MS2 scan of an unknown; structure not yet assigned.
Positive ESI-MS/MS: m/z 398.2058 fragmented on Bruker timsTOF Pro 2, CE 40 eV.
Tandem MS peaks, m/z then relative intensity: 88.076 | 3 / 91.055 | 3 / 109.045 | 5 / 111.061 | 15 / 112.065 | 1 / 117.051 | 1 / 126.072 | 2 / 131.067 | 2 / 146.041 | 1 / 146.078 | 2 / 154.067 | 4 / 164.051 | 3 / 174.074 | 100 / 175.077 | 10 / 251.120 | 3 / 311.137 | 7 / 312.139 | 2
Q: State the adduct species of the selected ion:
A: [M+H]+
Q: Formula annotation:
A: C20H26F3N3O2
Q: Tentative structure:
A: O=C(NCC(c1ccccc1F)N1CCOCC1)N1CCC2(CC1)CC2(F)F
